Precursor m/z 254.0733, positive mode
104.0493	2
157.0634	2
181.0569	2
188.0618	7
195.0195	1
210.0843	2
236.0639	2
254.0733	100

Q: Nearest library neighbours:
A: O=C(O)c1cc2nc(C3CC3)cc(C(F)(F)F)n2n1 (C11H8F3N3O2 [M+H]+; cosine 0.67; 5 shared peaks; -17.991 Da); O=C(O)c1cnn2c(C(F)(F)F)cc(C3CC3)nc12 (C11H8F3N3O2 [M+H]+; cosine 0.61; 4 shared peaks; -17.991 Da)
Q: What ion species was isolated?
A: [M+H]+
Q: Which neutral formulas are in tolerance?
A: C11H9F2N3O2 (-1.0 ppm), C6H10ClF2N7 (+2.4 ppm), C14H8FN3O (+3.5 ppm); 9 CHNOPSFCl formulas within 5 ppm
Q: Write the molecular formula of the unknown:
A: C11H9F2N3O2
Q: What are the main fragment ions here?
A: 188.0618 C10H7FN3+
Q: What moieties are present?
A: carboxylic acid; pyrazole; pyrimidine
Q: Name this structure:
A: 5-cyclopropyl-7-(difluoromethyl)pyrazolo[1,5-a]pyrimidine-2-carboxylic acid
Q: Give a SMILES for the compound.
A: C(F)(F)c1cc(C2CC2)nc2cc(C(=O)O)nn12
Q: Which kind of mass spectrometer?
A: Orbitrap ID-X
Q: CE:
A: NCE 30
